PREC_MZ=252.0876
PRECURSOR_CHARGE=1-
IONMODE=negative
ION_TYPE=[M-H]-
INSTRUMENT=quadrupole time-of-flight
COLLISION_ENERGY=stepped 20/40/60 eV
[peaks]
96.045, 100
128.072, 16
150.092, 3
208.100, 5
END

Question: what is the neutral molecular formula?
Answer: C12H15NO5
Question: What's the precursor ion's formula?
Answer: C12H14NO5-
Question: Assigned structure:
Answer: O=C(O)c1ccc(CNC(=O)C2CCCOC2)o1
